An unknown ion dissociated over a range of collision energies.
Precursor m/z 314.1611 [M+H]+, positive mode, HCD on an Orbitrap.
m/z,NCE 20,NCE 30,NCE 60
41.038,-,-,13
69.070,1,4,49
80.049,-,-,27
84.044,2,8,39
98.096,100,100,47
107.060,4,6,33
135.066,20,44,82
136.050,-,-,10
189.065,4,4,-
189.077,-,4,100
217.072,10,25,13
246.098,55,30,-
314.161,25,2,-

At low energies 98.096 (C6H12N+) dominates the spectrum; 189.077 (C9H9N4O+) does so at high energies.
Peak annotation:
246.098 C11H12N5O2+; 217.072 C10H9N4O2+; 189.077 C9H9N4O+; 135.066 C6H7N4+; 107.060 C6H7N2+; 98.096 C6H12N+; 84.044 C4H6NO+; 80.049 C5H6N+
Composition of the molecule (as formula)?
C16H19N5O2
Which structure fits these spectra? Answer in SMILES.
O=C(Nc1ccc2n[nH]nc2c1)C1CC(=O)N(C2CCCC2)C1
